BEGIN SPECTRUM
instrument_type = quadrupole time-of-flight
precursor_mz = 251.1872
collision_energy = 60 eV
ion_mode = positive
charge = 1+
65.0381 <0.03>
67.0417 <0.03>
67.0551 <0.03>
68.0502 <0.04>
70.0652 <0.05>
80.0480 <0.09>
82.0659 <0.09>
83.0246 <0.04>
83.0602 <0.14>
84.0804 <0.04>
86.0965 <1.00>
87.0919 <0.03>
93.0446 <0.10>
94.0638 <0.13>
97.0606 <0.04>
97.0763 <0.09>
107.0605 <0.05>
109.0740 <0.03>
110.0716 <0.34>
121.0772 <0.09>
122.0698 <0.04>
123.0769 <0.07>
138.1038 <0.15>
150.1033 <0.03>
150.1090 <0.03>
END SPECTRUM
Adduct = [M+H]+
Neutral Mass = 250.1794
Formula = C13H22N4O
Smiles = CC(C)N(C)CC(=O)Nc1c2c(nn1C)CCC2
